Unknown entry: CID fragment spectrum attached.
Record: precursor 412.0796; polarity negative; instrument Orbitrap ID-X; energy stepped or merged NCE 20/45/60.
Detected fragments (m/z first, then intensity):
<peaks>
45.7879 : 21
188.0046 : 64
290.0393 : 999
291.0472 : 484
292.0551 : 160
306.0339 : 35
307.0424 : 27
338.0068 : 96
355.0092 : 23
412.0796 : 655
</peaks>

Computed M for [M-H]-: 412.0796 + 1.0073 = 413.0869
Tolerance 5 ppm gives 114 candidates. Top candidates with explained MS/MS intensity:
C14H18F3N3O6S +0.1 ppm, 99%
C20H19N3O3S2 +0.2 ppm, 99%
C12H15N9O6S +0.7 ppm, 99%
Tie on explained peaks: C20H19N3O3S2 vs C12H15N9O6S. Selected C20H19N3O3S2 at +0.2 ppm, RDBE 13.
Fragment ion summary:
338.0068 C16H8N3O2S2-, loss of C4H10O
292.0551 C16H10N3OS-, loss of C4H8O2S
290.0393 C16H8N3OS-, loss of C4H10O2S
Annotated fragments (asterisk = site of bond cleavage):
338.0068 *c1cc2nccc(Nc3ccc4scnc4c3)c2cc1S(*)(=O)=O
292.0551 *c1cc2c(Nc3ccc4scnc4c3)ccnc2cc1O
290.0393 *c1cc2c(Nc3ccc4scnc4c3)ccnc2cc1O
Candidate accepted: S(=O)(=O)(c1cc2c(Nc3ccc4scnc4c3)ccnc2cc1O)C(C)(C)C, C20H19N3O3S2.
